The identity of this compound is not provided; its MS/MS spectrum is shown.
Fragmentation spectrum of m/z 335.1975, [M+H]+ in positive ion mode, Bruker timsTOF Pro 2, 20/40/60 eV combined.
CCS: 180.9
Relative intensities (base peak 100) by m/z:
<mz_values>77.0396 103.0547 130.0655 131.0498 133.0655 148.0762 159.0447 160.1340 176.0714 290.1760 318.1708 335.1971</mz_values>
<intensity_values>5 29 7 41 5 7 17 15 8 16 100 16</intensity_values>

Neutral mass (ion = [M+H]+): 335.1975 - 1.0073 = 334.1902 Da.
Within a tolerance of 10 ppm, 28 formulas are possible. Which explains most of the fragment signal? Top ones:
C18H26N2O4 +2.9 ppm, 98%
C12H27N6O3P +6.0 ppm, 54%
C13H26F4N2O3 +6.8 ppm, 54%
C19H27FN2S +7.0 ppm, 54%
C11H23FN8O3 +7.5 ppm, 54%
On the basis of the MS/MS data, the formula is C18H26N2O4 (+2.9 ppm; 7 rings and double bonds).
Interpretation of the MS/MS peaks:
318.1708 C18H24NO4+, loss of ammonia (H3N)
290.1760 C17H24NO3+, loss of formamide (or NH3 + CO) (CH3NO)
176.0714 C10H10NO2+, loss of C8H17NO2
160.1340 C8H18NO2+, loss of C10H9NO2
159.0447 C10H7O2+, loss of C8H20N2O2
148.0762 C9H10NO+, loss of C9H17NO3
131.0498 C9H7O+, loss of C9H20N2O3
130.0655 C9H8N+, loss of C9H19NO4
103.0547 C8H7+, loss of C10H20N2O4
Fragment-to-structure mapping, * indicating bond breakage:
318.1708 *C(=O)c1ccccc1CCC(=O)N1CC(COC)OC(C)(C)C1
290.1760 *c1ccccc1CCC(=O)N1CC(COC)OC(C)(C)C1
176.0714 *C(=O)CCc1ccccc1C(N)=O
160.1340 *N1CC(COC)OC(C)(C)C1
These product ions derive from COCC1CN(C(=O)CCc2ccccc2C(N)=O)CC(C)(C)O1, molecular formula C18H26N2O4.
